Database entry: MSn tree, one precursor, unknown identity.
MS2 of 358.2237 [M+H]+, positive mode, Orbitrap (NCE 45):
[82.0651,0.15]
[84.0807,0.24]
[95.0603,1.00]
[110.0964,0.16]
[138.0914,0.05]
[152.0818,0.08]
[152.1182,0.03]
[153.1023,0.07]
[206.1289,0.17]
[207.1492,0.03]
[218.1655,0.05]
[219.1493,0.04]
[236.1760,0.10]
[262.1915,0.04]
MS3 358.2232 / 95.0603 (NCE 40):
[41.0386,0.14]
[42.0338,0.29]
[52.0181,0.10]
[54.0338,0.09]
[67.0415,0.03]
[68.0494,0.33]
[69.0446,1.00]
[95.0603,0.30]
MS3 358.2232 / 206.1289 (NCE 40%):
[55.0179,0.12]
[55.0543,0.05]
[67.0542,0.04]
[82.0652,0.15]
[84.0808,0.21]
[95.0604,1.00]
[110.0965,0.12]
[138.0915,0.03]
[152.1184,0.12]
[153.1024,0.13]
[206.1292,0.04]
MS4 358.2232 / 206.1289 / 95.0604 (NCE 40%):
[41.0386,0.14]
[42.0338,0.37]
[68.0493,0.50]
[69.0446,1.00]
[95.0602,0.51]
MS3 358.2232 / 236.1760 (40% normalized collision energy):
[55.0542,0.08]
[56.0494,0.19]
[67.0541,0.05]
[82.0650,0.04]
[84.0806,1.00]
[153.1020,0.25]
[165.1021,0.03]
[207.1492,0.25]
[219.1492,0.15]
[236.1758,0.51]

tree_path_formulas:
C19H28N5O2+, minus C14H21N3O2 gives C5H7N2+
C19H28N5O2+, minus C8H12N2O gives C11H16N3O+, minus C6H9NO gives C5H7N2+
C19H28N5O2+, minus C6H6N2O gives C13H22N3O+
FORMULA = C19H27N5O2
SMILES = CC(C(=O)N1CCC(COc2ccc(C(C)(C)C)nn2)C1)n1cccn1
